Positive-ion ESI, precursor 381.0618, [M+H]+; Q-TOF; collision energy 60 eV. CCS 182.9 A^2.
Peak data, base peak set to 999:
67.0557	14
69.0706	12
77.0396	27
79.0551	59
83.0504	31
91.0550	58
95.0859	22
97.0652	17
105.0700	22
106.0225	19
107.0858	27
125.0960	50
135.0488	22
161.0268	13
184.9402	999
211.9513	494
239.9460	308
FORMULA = C17H18BrFN2O2
SMILES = CC1(C)C(NC(=O)c2cc3c(F)cc(Br)cc3[nH]2)C2CCOC21
